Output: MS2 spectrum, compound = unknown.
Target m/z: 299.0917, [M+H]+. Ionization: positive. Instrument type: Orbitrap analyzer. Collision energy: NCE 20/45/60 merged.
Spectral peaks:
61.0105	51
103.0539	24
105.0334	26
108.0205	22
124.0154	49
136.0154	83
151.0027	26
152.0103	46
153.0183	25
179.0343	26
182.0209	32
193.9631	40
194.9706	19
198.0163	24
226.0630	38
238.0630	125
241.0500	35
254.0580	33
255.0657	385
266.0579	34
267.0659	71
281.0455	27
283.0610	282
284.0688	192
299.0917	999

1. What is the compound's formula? C17H14O5
2. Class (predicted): Phenylpropanoids and polyketides > Flavonoids > O-methylated flavonoids
3. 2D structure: o1c(-c2ccccc2)cc(=O)c2c(O)cc(OC)c(OC)c12
4. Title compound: Moslosooflavone
5. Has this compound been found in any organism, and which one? Andrographis paniculata, Uvaria rufa and others
